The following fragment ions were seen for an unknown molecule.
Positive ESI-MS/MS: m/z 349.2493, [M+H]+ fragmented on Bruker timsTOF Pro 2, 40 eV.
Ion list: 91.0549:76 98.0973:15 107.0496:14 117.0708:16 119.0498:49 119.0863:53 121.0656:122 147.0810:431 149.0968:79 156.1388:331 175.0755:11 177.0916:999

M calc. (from [M+H]+): 349.2493 - 1.0073 = 348.2420 Da
Candidates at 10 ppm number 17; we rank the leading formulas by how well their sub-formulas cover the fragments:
C20H32N2O3 +2.1 ppm, 100%
C16H28N8O +9.8 ppm, 100%
C15H33ClN6O +4.6 ppm, 62%
C13H32N8OS +0.1 ppm, 61%
Coverage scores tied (C20H32N2O3, C16H28N8O); formula set to C20H32N2O3 (+2.1 ppm, RDBE 6).
With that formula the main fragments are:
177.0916 C11H13O2+, loss of C9H20N2O
156.1388 C9H18NO+, loss of C11H15NO2
149.0968 C10H13O+, loss of C10H20N2O2
147.0810 C10H11O+, loss of C10H22N2O2
121.0656 C8H9O+, loss of C12H24N2O2
119.0863 C9H11+, loss of C11H22N2O3
91.0549 C7H7+, loss of C13H26N2O3; benzyl/tropylium
Substructure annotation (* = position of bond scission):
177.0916 *Cc1cc2c(cc1OC)CC(C)O2
156.1388 *CC1CCN(CC(C)O)CC1
149.0968 *Cc1cc2c(cc1*)CC(C)O2
147.0810 *Cc1cc2c(cc1*)CC(C)O2
Note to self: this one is COc1cc2c(cc1CNCC1CCN(CC(C)O)CC1)OC(C)C2, C20H32N2O3.
